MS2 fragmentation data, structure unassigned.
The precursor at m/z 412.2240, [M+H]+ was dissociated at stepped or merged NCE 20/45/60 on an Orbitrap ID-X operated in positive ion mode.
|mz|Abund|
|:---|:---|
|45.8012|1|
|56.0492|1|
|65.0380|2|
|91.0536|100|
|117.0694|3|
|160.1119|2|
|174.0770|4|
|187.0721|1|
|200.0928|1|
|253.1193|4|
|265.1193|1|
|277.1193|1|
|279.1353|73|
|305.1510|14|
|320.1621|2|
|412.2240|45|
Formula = C24H25N7
Smiles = c1ccc(CNc2nc(N3CCN(Cc4ccccc4)CC3)nc3nccnc23)cc1
